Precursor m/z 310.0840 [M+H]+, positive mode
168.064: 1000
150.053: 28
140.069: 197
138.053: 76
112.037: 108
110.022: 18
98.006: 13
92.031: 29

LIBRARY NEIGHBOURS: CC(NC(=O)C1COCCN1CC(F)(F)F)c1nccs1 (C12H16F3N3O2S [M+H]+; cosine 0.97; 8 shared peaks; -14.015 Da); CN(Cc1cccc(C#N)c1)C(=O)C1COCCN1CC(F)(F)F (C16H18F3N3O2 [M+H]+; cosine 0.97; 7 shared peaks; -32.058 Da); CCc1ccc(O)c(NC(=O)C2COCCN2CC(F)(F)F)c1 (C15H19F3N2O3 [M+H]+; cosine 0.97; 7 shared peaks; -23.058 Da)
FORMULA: C11H14F3N3O2S
SMILES: O=C(NCc1nccs1)C1COCCN1CC(F)(F)F
NAME: N-[(1,3-thiazol-2-yl)methyl]-4-(2,2,2-trifluoroethyl)morpholine-3-carboxamide
INSTRUMENT: Bruker timsTOF Pro 2
COLLISION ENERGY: 40 eV
CCS: 162.2
